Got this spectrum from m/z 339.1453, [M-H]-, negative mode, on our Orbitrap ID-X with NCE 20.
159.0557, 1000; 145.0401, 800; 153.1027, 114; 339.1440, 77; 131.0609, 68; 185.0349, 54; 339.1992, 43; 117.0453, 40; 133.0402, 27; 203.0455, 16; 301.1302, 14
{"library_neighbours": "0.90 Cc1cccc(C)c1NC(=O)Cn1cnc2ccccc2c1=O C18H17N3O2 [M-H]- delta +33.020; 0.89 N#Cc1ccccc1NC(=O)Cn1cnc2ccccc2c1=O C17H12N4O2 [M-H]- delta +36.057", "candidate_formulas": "C10H24N6O5S (-0.9 ppm), C13H29ClN4S2 (+1.1 ppm), C16H22F2N4S (-2.2 ppm), C18H20N4O3 (-2.8 ppm); 26 CHNOPSFCl formulas within 5 ppm", "formula": "C18H20N4O3", "smiles": "O=C(NC1CC1)C1CCCN1C(=O)Cn1c(=O)cnc2ccccc21"}
